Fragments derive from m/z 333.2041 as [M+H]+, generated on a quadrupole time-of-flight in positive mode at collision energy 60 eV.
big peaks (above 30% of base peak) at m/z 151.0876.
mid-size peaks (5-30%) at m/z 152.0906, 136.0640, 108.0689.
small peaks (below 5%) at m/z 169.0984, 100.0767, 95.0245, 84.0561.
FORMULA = C16H24N6O2
SMILES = c1(C2CC(OC)CN2C(=O)c2cc(C(C)(C)C)n[nH]2)nncn1C
